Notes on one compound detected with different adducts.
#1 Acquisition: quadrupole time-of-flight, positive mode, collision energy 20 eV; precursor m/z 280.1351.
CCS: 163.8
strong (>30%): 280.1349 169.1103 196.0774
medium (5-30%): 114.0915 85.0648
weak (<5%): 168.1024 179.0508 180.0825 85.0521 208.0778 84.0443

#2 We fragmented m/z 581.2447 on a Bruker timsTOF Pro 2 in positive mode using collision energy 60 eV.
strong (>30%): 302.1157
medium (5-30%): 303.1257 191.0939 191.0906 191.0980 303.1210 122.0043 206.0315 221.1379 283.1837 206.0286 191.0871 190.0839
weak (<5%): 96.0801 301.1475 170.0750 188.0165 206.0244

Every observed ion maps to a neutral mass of 279.1278 from 280.1351 as [M+H]+, 279.1277 from 581.2447 as [2M+Na]+.
FORMULA	C15H18FNO3
FRAGMENTS	from the [M+H]+ precursor, 196.0774 C10H11FNO2+; 169.1103 C9H15NO2+; 168.1024 C9H14NO2+; 114.0915 C6H12NO+; 85.0648 C5H9O+
SMILES	O=C1C(Oc2ccc(F)cc2)CCN1C1CCOCC1
